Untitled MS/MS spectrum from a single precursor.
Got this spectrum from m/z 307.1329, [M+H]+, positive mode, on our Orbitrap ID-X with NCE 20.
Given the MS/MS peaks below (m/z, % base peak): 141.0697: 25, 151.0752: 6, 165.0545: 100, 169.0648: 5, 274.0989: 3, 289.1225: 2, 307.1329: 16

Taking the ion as [M+H]+, the neutral mass is 307.1329 - 1.0073 = 306.1256 Da.
Tolerance 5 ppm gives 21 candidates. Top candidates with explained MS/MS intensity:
C20H18O3 +0.1 ppm, 100%
C10H16F2N6O3 +1.4 ppm, 100%
C7H17F3N6O4 -2.3 ppm, 100%
C17H19FO4 -3.6 ppm, 96%
Fragment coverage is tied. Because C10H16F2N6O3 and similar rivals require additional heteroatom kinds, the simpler C20H18O3 is chosen (+0.1 ppm; RDBE 12).
Product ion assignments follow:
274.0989 C19H14O2+, loss of CH5O
169.0648 C12H9O+, loss of C8H10O2
165.0545 C9H9O3+, loss of C11H10
151.0752 C9H11O2+, loss of C11H8O
141.0697 C11H9+, loss of C9H10O3
Rough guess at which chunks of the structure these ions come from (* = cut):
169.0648 *C(=O)Cc1ccc2ccccc2c1
165.0545 *C(=O)c1ccc(OC)cc1OC
141.0697 *Cc1ccc2ccccc2c1
Formula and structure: C20H18O3; COc1ccc(C(=O)Cc2ccc3ccccc3c2)c(OC)c1
Similar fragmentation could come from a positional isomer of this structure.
